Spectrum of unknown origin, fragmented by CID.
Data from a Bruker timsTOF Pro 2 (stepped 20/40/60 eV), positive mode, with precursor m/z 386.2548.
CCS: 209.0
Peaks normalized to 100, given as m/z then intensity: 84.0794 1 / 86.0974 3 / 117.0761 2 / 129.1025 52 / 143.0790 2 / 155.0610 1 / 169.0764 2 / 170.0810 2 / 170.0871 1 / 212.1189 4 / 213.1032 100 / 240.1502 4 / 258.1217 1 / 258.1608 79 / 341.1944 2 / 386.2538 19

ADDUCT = [M+NH4]+
FORMULA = C21H28N4O2
SMILES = CC1CC1C(=O)NCCC(=O)Nc1nc2ccccc2n1C1CCCCC1
